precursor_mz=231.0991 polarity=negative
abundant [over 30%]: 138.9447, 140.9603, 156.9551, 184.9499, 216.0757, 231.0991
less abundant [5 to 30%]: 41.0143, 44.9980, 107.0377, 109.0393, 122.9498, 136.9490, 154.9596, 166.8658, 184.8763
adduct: [M-H]-
formula: C10H12N6O
precursor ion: C10H11N6O-
fragments: 216.0757 C9H8N6O-, 109.0393 C3H3N5-
rdbe: 8
smiles: COc1ccc(N=Nc2c(N)n[nH]c2N)cc1
instrument: Orbitrap ID-X, MSn scans merged into one pseudo-MS2
collision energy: stepped or merged NCE 15/20/40/60
